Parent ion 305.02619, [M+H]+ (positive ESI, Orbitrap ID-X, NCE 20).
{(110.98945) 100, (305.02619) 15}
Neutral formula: C13H9ClN4OS
Main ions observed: 110.98945 C5H3OS+
Output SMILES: Nc1nc(-c2ccc(Cl)cc2)nn1C(=O)c1cccs1
